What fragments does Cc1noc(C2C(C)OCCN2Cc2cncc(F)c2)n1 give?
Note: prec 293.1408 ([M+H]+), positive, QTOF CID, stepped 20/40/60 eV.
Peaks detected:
S > 30 %: m/z 110.041 [C6H5FN+] 112.056 [C6H7FN+] 209.109 [C11H14FN2O+]
M 5–30 %: m/z 83.029
W ≤ 5 %: m/z 85.044 90.034 [C6H4N+] 92.050 [C6H6N+] 98.041 [C5H5FN+] 98.060 [C5H8NO+] 293.141 [C14H18FN4O2+]
